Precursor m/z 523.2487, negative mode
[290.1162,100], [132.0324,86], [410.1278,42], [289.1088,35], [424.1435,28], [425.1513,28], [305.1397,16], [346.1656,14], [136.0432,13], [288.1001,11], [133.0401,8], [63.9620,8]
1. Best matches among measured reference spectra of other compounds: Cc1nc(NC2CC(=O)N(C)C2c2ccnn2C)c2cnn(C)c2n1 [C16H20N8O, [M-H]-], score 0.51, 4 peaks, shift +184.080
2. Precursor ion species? [M-H]-
3. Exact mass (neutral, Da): 524.2570
4. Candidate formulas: C16H36ClF3N10O4 (-0.4 ppm), C27H36N6O3S (-1.9 ppm), C16H41N6O11P (-2.1 ppm), C17H40N4O14 (+3.6 ppm); 150 CHNOPSFCl formulas within 5 ppm
5. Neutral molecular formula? C27H36N6O3S
6. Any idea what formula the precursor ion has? C27H35N6O3S-
7. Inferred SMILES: Cc1cnc(Nc2ccc(OCCN3CCCC3)cc2)nc1Nc1cccc(S(=O)(=O)NC(C)(C)C)c1
8. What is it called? Fedratinib
9. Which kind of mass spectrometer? Orbitrap ID-X
10. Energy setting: 60% (normalized)
